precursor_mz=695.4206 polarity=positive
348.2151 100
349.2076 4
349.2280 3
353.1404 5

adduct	[2M+H]+
neutral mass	347.2070
formula	C16H25N7O2
fragments	348.2151 C16H26N7O2+
instrument	Bruker timsTOF Pro 2
collision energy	20 eV
ccs	261.5
